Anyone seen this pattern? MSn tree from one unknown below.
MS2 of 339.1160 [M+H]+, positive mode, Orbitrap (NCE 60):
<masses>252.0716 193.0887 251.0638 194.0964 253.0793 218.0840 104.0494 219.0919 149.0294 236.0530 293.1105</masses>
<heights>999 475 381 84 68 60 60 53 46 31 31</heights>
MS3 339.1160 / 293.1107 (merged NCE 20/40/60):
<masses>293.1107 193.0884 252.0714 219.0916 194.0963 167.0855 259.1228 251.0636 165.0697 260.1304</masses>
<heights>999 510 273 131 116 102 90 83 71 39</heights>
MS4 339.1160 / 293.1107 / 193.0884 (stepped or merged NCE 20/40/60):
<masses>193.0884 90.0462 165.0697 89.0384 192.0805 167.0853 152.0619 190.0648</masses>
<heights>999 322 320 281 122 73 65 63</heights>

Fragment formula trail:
C19H19N2O2S+, minus CH2O2 gives C18H17N2S+
{"formula": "C19H18N2O2S", "smiles": "CCC(Sc1nc(-c2ccccc2)c(-c2ccccc2)[nH]1)C(=O)O", "name": "2-[(4,5-diphenyl-1H-imidazol-2-yl)sulfanyl]butanoic acid"}
